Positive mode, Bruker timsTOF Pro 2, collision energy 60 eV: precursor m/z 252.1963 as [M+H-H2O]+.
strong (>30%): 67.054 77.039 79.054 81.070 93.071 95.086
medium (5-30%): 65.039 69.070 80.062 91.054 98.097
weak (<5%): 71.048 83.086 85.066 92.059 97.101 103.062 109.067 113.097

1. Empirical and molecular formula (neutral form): C15H27NO3
2. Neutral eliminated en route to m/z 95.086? C8H15NO2
3. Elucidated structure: CC(NC(=O)CC1(O)CCCCC1)C1CCOCC1
